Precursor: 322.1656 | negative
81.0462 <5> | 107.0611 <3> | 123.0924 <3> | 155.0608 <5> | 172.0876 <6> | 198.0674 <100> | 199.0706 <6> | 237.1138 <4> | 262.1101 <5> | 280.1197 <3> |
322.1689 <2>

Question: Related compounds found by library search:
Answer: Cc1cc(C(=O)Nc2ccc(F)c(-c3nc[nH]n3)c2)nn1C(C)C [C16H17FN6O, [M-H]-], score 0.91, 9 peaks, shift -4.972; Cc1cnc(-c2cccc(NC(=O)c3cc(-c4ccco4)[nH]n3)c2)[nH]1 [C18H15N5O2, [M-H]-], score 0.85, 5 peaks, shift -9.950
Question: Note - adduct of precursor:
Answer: [M-H]-
Question: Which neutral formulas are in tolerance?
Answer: C18H21N5O (-5.4 ppm), C15H24F3NO3 (+6.3 ppm), C21H25NS (+6.5 ppm); 21 CHNOPSFCl formulas within 10 ppm
Question: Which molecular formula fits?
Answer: C18H21N5O
Question: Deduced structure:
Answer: Cc1ccc(-c2ncc[nH]2)cc1NC(=O)c1cc(C)n(C(C)C)n1
Question: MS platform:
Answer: Bruker timsTOF Pro 2
Question: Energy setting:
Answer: 40 eV
Question: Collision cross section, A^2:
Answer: 179.4
